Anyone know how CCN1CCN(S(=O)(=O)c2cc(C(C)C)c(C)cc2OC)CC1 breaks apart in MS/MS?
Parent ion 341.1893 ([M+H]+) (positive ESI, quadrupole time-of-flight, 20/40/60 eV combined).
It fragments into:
72.081	299
84.081	41
91.054	32
99.092	160
105.070	109
113.108	169
121.065	41
133.065	34
177.070	40
179.107	28
180.115	37
341.190	999
Collision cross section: 184.0
